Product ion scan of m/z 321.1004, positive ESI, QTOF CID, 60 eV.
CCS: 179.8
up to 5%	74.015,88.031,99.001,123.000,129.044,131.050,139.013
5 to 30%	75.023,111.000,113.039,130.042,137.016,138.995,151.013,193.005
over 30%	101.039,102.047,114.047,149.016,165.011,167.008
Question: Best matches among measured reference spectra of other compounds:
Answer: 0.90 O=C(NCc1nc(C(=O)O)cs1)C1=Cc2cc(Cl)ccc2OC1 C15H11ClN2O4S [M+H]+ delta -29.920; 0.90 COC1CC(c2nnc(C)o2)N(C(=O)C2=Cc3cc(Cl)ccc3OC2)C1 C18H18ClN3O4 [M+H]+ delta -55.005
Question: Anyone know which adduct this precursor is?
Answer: [M+H]+
Question: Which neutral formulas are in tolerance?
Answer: C16H17ClN2O3 (+1.1 ppm), C14H16N4O3S (-3.7 ppm), C11H17ClF4N2O2 (+5.2 ppm), C10H15F2N6O2P (-9.7 ppm); 74 CHNOPSFCl formulas within 10 ppm
Question: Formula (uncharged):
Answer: C16H17ClN2O3
Question: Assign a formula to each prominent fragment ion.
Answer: 165.011 C9H6ClO+, 149.016 C9H6Cl+, 138.995 C7H4ClO+, 137.016 C8H6Cl+, 114.047 C9H6+, 102.047 C8H6+, 101.039 C8H5+, 75.023 C6H3+
Question: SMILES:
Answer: CC(=O)N1CCN(C(=O)C2=Cc3cc(Cl)ccc3OC2)CC1
